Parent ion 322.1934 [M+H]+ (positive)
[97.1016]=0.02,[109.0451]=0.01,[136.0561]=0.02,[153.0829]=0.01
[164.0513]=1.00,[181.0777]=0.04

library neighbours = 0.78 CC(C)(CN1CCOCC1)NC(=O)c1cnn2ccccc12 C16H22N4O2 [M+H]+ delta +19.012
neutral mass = 321.1853
candidate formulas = C17H24FN3O2 (+2.7 ppm), C17H27N3OS (-4.2 ppm), C12H24F5N3O (+6.8 ppm), C10H21F2N9O (+7.5 ppm), C14H25F6N (-9.3 ppm); 19 CHNOPSFCl formulas within 10 ppm
formula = C17H24FN3O2
fragments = 181.0777 C9H10FN2O+; 164.0513 C9H7FNO+
smiles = Cc1c(F)cc(C(N)=O)cc1NCC(=O)NC1CCCCCC1
instrument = Bruker timsTOF Pro 2
collision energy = 40 eV
ccs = 183.6
